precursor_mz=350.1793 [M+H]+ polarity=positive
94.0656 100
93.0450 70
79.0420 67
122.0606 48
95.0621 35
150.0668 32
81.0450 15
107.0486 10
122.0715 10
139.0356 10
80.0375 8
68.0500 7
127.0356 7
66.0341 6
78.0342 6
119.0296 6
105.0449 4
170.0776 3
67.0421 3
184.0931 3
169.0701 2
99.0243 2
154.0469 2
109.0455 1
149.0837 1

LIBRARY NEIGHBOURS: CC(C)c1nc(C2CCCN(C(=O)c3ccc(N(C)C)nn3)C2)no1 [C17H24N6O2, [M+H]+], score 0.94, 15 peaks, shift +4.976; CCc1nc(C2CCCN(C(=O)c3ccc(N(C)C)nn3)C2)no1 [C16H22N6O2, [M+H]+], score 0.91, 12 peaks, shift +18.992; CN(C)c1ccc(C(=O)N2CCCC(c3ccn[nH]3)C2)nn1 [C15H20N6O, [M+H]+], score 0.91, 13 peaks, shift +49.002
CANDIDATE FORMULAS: C17H21F2N5O (+1.7 ppm), C17H24FN5S (-4.6 ppm), C12H27F3N3O3P (-6.3 ppm); 39 CHNOPSFCl formulas within 10 ppm
FORMULA: C17H21F2N5O
SMILES: CN(C)c1ccc(C(=O)NCC(c2c(F)cccc2F)N(C)C)nn1
INSTRUMENT: Bruker timsTOF Pro 2
COLLISION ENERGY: 60 eV
CCS: 182.5
